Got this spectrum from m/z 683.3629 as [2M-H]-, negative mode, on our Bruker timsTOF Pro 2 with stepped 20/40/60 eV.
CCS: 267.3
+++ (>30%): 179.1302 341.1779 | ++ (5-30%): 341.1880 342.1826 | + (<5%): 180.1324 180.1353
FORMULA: C19H23FN4O
FRAGMENTS: 341.1779 C19H22FN4O-, 179.1302 C9H15N4-
SMILES: CCc1nc(C2CCN(C(=O)C3CCc4cc(F)ccc43)CC2)n[nH]1
